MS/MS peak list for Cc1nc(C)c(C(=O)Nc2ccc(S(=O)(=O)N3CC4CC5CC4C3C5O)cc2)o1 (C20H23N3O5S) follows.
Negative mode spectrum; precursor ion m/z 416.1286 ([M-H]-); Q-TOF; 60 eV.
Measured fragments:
≤ 5 %	156.012 [C6H6NO2S-]
5–30 %	117.021, 134.024, 230.069
> 30 %	96.046 [C5H6NO-], 118.030 [C7H4NO-], 181.992 [C7H4NO3S-], 214.075
CCS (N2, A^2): 202.3
